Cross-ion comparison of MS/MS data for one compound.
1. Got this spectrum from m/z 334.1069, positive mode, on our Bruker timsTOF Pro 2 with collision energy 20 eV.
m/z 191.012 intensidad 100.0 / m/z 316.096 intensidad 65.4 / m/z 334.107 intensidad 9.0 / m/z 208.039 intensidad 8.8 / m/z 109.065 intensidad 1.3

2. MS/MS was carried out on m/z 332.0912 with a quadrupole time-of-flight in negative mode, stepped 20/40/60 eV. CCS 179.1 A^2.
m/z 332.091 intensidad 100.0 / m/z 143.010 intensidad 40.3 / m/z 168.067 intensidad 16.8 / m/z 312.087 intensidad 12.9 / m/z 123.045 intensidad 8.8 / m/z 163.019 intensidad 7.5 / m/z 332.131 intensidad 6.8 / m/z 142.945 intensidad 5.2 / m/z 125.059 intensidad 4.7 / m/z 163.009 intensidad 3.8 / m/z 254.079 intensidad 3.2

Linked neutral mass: 333.0996 from 334.1069 as [M+H]+; 333.0985 from 332.0912 as [M-H]-
{"formula": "C15H15F4NO3", "fragments": "from the [M+H]+ precursor, 316.096 C15H14F4NO2+", "smiles": "O=C(NC1CCC(C(=O)O)CC1)c1cc(C(F)(F)F)ccc1F", "name": "4-[2-fluoro-5-(trifluoromethyl)benzamido]cyclohexane-1-carboxylic acid"}
